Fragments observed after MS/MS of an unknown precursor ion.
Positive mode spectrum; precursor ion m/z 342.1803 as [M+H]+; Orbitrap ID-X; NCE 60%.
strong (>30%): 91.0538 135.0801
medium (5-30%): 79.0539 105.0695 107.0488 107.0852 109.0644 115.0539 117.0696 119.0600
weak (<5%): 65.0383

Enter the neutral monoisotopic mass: 341.1739
Identify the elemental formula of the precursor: C19H24N3O3+
Give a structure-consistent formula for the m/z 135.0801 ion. C9H11O+
Which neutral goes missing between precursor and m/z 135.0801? C10H13N3O2
Key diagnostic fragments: 91.0538 = benzyl/tropylium
Formula: C19H23N3O3
Structure, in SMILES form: CCOc1ccccc1CN1CCN(c2ccnc(OC)c2)C(=O)C1
